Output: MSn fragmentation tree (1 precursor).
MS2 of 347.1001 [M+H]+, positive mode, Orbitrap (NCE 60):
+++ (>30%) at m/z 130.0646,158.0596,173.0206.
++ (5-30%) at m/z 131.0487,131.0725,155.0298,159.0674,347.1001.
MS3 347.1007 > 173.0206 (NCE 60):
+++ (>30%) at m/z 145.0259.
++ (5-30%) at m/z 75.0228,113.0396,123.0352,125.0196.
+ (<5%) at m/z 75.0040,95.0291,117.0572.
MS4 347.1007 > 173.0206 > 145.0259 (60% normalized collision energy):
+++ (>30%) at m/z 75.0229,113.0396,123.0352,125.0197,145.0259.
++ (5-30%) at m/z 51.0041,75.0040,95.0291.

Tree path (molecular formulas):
C18H14F3N2O2+ -(C10H10N2O)-> C8H4F3O+ -(CO)-> C7H4F3+
Question: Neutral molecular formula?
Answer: C18H13F3N2O2
Question: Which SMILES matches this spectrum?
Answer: O=C(NCc1ccc(-c2ccco2)nc1)c1cccc(C(F)(F)F)c1
